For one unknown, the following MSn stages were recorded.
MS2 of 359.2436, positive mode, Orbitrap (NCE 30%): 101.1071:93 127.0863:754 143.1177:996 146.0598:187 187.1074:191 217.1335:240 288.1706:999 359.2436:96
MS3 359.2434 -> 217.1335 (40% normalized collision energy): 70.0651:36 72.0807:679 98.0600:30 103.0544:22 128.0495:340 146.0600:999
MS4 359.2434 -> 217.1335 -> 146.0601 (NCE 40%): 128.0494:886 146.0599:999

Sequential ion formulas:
C20H31N4O2+ -(C7H14N2O)-> C13H17N2O+ -(C4H9N)-> C9H8NO+
1. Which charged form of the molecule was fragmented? [M+H]+
2. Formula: C20H30N4O2
3. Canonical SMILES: CC(=O)N1CCCN(C(=O)NCC(c2ccccc2)N2CCCC2)CC1
